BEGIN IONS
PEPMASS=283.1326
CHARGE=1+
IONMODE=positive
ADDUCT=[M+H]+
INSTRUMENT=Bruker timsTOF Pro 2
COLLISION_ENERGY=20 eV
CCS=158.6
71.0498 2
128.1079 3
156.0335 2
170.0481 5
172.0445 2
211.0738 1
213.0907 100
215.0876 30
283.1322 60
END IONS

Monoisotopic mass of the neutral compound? 282.1247. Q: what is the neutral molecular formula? C13H19ClN4O. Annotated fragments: 213.0907 C9H14ClN4+, 170.0481 C7H9ClN3+. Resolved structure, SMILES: CCCC(=O)N1CCCN(c2ncc(Cl)cn2)CC1.
